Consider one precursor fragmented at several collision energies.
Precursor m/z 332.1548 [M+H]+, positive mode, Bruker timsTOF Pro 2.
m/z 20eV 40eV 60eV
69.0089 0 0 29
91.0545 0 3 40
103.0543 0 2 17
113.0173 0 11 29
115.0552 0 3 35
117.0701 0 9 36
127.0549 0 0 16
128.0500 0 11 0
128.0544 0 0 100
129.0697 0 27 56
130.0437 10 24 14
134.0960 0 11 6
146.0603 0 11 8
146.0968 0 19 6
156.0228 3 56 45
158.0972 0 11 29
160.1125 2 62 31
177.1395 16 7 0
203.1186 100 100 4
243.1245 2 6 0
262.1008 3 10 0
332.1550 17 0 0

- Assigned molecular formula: C16H21N5OS
- Give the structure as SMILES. CCc1nnc(NC(=O)NC2CCN(C)C2c2ccccc2)s1
